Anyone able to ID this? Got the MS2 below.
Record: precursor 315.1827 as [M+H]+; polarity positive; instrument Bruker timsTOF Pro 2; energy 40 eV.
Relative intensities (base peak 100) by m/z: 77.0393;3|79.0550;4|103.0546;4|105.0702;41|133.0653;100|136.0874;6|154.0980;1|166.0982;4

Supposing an [M+H]+ ion, M works out to 315.1827 - 1.0073 = 314.1754 Da.
Elemental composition C17H22N4O2 (+3.7 ppm, RDBE 9), picked from 26 formulas within 10 ppm.
Subformula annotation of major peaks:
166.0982 C8H12N3O+, loss of C9H11NO
136.0874 C7H10N3+, loss of C10H13NO2
133.0653 C9H9O+, loss of C8H14N4O
105.0702 C8H9+, loss of C9H14N4O2
103.0546 C8H7+, loss of C9H16N4O2
Matched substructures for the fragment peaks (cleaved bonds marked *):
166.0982 *CC1CCOC1c1nnc(C)[nH]1
133.0653 *C(=O)c1ccc(C)cc1C
105.0702 *c1ccc(C)cc1C
103.0546 *c1ccc(C)cc1C
Structure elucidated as Cc1ccc(C(=O)NCC2CCOC2c2nnc(C)[nH]2)c(C)c1; its formula is C17H22N4O2.
